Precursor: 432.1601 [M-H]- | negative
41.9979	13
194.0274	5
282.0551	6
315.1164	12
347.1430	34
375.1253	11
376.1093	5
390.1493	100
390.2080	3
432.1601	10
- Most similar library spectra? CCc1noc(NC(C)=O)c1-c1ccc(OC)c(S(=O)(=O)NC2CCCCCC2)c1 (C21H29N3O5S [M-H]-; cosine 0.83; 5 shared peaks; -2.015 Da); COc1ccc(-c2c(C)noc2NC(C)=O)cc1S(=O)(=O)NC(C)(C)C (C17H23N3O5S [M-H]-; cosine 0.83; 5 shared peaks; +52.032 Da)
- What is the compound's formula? C21H27N3O5S
- For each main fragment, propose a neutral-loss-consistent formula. 390.1493 C19H24N3O4S-; 347.1430 C18H23N2O3S-; 315.1164 C17H19N2O2S-; 282.0551 C11H12N3O4S-; 41.9979 CNO-
- Connectivity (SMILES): COc1ccc(-c2c(C)noc2NC(C)=O)cc1S(=O)(=O)NCCC1=CCCCC1
- Putative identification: N-[4-(3-{[2-(CYCLOHEX-1-EN-1-YL)ETHYL]SULFAMOYL}-4-METHOXYPHENYL)-3-METHYL-1,2-OXAZOL-5-YL]ACETAMIDE
- MS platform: Orbitrap ID-X
- Collision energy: 30% (normalized)
